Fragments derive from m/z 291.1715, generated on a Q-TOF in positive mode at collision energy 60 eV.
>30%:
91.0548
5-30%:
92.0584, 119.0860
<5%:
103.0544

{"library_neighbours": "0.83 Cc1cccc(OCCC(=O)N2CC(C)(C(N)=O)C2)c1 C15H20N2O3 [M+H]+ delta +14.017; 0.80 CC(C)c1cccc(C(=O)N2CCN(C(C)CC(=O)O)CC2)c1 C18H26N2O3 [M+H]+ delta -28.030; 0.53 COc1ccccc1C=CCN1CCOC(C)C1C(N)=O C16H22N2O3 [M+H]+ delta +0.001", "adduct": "[M+H]+", "candidate_formulas": "C14H27O4P (-1.6 ppm), C15H27ClO3 (-2.2 ppm), C16H22N2O3 (+4.1 ppm), C11H20F2N6O (-8.4 ppm), C21H22O (-9.8 ppm); 16 CHNOPSFCl formulas within 10 ppm", "formula": "C16H22N2O3", "smiles": "CC(C)(C(=O)N1CCN(CC(=O)O)CC1)c1ccccc1"}
